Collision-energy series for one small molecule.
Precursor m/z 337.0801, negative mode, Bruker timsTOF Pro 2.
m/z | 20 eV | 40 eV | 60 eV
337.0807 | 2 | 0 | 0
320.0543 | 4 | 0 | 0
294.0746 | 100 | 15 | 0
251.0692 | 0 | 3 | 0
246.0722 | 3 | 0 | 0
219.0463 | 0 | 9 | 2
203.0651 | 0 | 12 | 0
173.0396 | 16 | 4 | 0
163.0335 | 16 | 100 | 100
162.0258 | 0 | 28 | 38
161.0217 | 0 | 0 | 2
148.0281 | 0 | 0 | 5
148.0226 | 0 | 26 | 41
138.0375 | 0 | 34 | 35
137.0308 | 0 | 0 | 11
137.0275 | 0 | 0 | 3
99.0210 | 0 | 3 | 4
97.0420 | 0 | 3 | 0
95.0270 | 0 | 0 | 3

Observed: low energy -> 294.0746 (C13H16N3OS2-) base peak; high energy -> 163.0335 (C8H7N2S-) base peak.
Question: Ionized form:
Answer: [M-H]-
Question: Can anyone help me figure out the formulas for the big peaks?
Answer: 294.0746 C13H16N3OS2-, 203.0651 C11H11N2S-, 163.0335 C8H7N2S-, 162.0258 C8H6N2S-, 148.0226 C8H6NS-
Question: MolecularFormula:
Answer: C14H18N4O2S2
Question: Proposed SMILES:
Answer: CSCCC(NC(N)=O)C(=O)Nc1nc2c(C)cccc2s1
